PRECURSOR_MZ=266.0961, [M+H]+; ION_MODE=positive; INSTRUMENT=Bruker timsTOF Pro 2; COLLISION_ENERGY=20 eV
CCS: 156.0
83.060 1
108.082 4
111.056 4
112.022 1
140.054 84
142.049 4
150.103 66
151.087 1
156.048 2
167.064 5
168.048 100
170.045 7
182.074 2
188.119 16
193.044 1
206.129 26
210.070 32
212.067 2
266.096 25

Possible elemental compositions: C12H15N3O2S (+1.2 ppm), C10H20NO3PS (-5.0 ppm), C14H16ClNO2 (+7.0 ppm), C8H15N3O7 (-8.2 ppm); 22 CHNOPSFCl formulas within 10 ppm. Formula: C12H15N3O2S. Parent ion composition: C12H16N3O2S+. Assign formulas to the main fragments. 210.070 C9H12N3OS+; 168.048 C8H10NOS+; 140.054 C7H10NS+; 111.056 C5H7N2O+. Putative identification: 3-[(5-ethyl-1,2,4-oxadiazol-3-yl)methyl]-2,3,4,5,6,7-hexahydro-1,3-benzothiazol-2-one. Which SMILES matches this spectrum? CCc1nc(Cn2c3c(sc2=O)CCCC3)no1.
